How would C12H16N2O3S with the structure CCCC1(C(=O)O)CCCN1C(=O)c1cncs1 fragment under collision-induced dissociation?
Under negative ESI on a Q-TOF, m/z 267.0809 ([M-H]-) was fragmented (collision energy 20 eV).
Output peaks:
83.9916 22 C3H2NS-
153.0256 3 C7H7NOS-
196.0804 52
223.0911 100 C11H15N2OS-
267.0812 12 C12H15N2O3S-
